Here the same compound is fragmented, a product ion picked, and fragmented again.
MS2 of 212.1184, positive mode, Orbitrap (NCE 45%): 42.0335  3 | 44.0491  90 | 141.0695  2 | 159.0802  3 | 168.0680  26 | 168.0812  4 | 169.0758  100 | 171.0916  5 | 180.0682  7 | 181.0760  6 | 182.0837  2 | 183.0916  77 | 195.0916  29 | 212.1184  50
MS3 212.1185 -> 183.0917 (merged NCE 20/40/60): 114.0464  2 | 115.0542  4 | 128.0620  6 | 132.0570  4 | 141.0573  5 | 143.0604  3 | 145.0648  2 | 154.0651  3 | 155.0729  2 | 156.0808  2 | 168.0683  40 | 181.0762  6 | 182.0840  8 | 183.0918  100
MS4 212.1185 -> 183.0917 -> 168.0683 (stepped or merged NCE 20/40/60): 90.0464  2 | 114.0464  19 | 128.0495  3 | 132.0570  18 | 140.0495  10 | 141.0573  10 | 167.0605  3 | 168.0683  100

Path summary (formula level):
C13H14N3+ -(CH3N)-> C12H11N2+ -(CH3)-> C11H8N2+
Adduct: [M+H]+. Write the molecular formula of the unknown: C13H13N3. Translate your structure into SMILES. c1cnc2cc3c(cc2n1)C1CNCC3C1. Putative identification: Varenicline.
